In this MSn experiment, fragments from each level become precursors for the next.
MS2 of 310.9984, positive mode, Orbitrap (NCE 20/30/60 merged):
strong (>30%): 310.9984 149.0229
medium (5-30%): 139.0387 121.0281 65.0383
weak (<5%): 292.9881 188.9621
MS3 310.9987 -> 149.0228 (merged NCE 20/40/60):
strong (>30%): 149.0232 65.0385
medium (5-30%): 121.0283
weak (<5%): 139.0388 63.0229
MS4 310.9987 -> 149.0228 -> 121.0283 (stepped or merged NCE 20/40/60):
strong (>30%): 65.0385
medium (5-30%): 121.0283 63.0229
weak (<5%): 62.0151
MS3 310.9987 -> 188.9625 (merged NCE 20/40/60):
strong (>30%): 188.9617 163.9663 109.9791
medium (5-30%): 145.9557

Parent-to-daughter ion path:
C13H9Cl2N2O3+ -(C5H4Cl2N2)-> C8H5O3+ -(CO)-> C7H5O2+
C13H9Cl2N2O3+ -(C7H6O2)-> C6H3Cl2N2O+
Question: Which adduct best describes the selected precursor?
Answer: [M+H]+
Question: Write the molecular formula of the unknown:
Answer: C13H8Cl2N2O3
Question: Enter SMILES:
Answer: O=C(Nc1ncc(Cl)cc1Cl)c1ccc2c(c1)OCO2
